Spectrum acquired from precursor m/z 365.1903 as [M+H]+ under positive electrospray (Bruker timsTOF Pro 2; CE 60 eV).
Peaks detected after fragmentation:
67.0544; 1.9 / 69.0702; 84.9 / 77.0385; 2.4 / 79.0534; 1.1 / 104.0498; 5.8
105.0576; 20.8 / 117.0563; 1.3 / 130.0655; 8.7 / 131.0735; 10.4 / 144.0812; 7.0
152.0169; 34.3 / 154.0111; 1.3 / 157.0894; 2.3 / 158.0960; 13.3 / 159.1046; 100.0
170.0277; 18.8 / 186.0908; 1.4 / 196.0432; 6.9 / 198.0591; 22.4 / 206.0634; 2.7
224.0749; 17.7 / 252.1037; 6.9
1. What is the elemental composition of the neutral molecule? C19H28N2O3S
2. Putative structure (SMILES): CCS(=O)(=O)c1ccc(N2CCC(NC(=O)C3CCCC3)CC2)cc1
